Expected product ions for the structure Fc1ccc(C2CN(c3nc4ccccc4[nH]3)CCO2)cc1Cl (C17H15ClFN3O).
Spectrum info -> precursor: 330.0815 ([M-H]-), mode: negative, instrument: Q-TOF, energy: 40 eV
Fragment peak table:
Product m/z | int | ion
----- | ----- | -----
312.0713 | 11 | C17H12ClFN3-
300.0694 | 5 | C16H12ClFN3-
286.0565 | 13 | C15H10ClFN3-
249.0724 | 11 | 
172.0878 | 16 | C10H10N3-
171.0015 | 28 | C8H5ClFO-
158.0721 | 100 | C9H8N3-
146.0720 | 20 | C8H8N3-
133.0404 | 17 | 
132.0568 | 15 | C7H6N3-
131.0487 | 14 | C9H7O-
117.0450 | 7 | C7H5N2-
